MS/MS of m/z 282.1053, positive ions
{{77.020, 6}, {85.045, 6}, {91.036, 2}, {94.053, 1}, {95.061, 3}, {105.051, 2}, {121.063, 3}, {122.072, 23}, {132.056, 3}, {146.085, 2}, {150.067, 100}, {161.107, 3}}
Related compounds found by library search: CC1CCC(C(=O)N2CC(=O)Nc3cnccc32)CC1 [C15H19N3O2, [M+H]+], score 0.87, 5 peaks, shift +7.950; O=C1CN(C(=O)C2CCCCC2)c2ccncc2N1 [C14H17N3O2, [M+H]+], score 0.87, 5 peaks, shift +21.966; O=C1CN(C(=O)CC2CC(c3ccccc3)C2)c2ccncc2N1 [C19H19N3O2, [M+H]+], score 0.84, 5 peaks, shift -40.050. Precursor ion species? [M+H]+. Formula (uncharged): C13H13F2N3O2. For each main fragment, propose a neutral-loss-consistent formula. 161.107 C10H13N2+, 95.061 C5H7N2+, 85.045 C5H6F+, 77.020 C3H3F2+. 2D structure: c1nccc2c1NC(=O)CN2C(=O)CC1CC(F)(F)C1. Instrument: Bruker timsTOF Pro 2. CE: 40 eV. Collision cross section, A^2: 168.2.
